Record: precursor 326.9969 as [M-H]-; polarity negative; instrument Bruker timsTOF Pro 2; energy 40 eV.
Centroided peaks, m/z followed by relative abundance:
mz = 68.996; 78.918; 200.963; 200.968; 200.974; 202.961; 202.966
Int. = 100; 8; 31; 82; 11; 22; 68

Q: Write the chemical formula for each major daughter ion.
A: 78.918 Br-; 68.996 CF3-
Q: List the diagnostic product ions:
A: 78.918 = bromide
Q: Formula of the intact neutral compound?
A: C10H12BrF3N2O2
Q: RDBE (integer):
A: 4
Q: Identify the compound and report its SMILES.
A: Cn1cc(Br)cc1C(=O)NCCC(O)C(F)(F)F
